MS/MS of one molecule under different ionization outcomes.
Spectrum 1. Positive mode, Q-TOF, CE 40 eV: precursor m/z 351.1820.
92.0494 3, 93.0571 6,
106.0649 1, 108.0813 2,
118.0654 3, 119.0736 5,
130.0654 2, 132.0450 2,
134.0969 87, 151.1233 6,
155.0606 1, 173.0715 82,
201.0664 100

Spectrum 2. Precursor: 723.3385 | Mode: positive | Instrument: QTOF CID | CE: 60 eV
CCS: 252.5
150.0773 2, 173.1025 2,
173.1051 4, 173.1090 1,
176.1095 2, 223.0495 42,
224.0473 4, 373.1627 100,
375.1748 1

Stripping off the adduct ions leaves 350.1747 from 351.1820 as [M+H]+; 350.1746 from 723.3385 as [2M+Na]+.
Anyone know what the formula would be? C20H22N4O2
Determine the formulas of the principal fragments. from the [M+H]+ precursor, 201.0664 C11H9N2O2+, 173.0715 C10H9N2O+, 151.1233 C9H15N2+, 134.0969 C9H12N+, 93.0571 C6H7N+
Annotated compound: N-[2-methyl-1-(pyridin-2-yl)propyl]-3-(4-oxo-3,4-dihydroquinazolin-2-yl)propanamide
Assigned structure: c12ccccc1nc(CCC(=O)NC(c1ccccn1)C(C)C)[nH]c2=O
